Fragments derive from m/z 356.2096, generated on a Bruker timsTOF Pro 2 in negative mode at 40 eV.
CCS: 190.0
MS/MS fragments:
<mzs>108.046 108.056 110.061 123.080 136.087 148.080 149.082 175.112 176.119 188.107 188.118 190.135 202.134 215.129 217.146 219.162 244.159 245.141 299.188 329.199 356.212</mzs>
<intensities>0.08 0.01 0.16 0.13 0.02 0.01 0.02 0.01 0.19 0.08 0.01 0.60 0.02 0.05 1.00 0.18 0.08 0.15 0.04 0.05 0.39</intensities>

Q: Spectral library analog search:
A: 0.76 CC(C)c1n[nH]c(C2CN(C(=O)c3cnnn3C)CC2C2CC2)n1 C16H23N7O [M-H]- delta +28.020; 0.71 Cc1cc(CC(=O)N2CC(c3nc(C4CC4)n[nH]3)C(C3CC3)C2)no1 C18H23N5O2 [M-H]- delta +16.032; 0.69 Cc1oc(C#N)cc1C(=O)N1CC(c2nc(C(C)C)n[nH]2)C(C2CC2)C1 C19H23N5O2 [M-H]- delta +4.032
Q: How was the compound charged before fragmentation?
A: [M-H]-
Q: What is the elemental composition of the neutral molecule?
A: C19H27N5O2
Q: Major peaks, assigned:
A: 217.146 C12H17N4-, 190.135 C11H16N3-, 176.119 C10H14N3-
Q: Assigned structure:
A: CC(C)c1n[nH]c(C2CN(C(=O)C3(C#N)CCOCC3)CC2C2CC2)n1
